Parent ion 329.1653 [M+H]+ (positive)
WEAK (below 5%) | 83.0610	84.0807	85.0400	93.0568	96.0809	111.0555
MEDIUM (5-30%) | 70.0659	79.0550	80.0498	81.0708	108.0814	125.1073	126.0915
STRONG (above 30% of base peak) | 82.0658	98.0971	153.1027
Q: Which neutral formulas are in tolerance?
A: C11H23ClF2N6O (-3.0 ppm), C14H24N4O3S (+3.4 ppm), C21H25ClO (-4.2 ppm), C14H24F4N2S (-4.9 ppm); 41 CHNOPSFCl formulas within 10 ppm
Q: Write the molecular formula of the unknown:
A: C14H24N4O3S
Q: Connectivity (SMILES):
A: Cc1cc(C)n(CC2CCCCN2C(=O)CNS(C)(=O)=O)n1
Q: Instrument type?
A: Bruker timsTOF Pro 2
Q: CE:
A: 60 eV
Q: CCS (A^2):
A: 169.3
